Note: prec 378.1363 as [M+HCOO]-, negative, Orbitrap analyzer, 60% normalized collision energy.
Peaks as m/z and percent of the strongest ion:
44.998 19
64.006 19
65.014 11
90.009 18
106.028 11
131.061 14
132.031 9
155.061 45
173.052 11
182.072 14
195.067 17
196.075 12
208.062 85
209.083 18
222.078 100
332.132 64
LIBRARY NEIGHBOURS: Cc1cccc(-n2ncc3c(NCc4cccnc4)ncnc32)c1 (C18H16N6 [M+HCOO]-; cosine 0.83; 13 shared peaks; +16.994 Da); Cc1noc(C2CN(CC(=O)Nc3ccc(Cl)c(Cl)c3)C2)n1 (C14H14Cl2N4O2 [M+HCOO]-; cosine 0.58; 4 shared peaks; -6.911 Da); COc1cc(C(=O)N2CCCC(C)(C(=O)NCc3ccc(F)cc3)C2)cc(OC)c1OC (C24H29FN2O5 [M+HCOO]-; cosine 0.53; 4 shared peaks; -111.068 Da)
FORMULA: C19H16FN5
PRECURSOR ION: C20H17FN5O2-
FRAGMENTS: 332.132 C19H15FN5-; 222.078 C12H8N5-; 209.083 C12H9N4-; 208.062 C11H6N5-; 196.075 C11H8N4-; 195.067 C11H7N4-; 132.031 C5H2N5-
RDBE: 14
GROUPS: benzene ring, pyrazole, pyrimidine, aryl fluoride
SMILES: Cc1ccccc1-n1ncc2c(NCc3ccc(F)cc3)ncnc21
